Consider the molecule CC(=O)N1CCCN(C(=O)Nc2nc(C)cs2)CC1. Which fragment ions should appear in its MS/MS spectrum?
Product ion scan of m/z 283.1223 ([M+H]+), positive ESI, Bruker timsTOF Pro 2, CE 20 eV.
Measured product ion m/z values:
mz <- c(143.118, 141.012, 101.107, 100.076)
y <- c(100, 25, 3, 8)
ion <- c("C7H15N2O+", "C5H5N2OS+", "C5H13N2+", "C5H10NO+")
CCS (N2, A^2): 158.7
